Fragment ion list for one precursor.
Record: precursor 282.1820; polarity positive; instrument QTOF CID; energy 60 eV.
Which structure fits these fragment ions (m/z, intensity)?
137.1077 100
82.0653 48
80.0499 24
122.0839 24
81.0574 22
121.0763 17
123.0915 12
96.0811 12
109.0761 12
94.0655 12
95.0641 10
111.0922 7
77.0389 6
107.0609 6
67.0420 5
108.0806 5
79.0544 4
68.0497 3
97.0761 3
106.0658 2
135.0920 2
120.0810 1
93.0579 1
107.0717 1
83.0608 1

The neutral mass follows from [M+H]+ as 282.1820 - 1.0073 = 281.1747 Da.
11 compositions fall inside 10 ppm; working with C14H23N3O3 (+2.8 ppm; RDBE 5).
Candidate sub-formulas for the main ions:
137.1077 C8H13N2+, loss of C6H11NO3
123.0915 C7H11N2+, loss of C7H13NO3
122.0839 C7H10N2+, loss of C7H14NO3
121.0763 C7H9N2+, loss of C7H15NO3
82.0653 C5H8N+, loss of C9H16N2O3
81.0574 C5H7N+, loss of C9H17N2O3
80.0499 C5H6N+, loss of C9H18N2O3
Formula C14H23N3O3 - structure Cc1nn(C)c(C)c1C(C)C(=O)NCC(C)CC(=O)O.
